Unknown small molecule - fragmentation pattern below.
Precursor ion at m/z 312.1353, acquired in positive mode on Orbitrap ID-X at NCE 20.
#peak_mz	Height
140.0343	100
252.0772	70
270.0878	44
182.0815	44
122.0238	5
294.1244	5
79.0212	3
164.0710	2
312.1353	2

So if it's [M+H]+, the molecule itself is 312.1353 - 1.0073 = 311.1280 Da.
17 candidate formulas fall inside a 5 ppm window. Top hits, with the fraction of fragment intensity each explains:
C8H19FN7O3P +3.0 ppm, 97%
C17H17N3O3 +3.3 ppm, 99%
C15H19F2N3S +4.0 ppm, 69%
Assigned: C17H17N3O3; ppm error +3.3; rings + double bonds 11.
Fragment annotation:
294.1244 C17H16N3O2+, loss of water (H2O)
270.0878 C14H12N3O3+, loss of propene (C3H6)
252.0772 C14H10N3O2+, loss of C3H8O
122.0238 C6H4NO2+, loss of C11H14N2O
Substructures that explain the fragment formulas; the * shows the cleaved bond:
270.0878 *Oc1ncccc1C(=O)Nc1ccc2c(c1)CC(=O)N2
252.0772 *c1ncccc1C(=O)Nc1ccc2c(c1)CC(=O)N2
122.0238 *Oc1ncccc1C(*)=O
Verdict: CC(C)Oc1ncccc1C(=O)Nc1ccc2c(c1)CC(=O)N2 (formula C17H17N3O3).
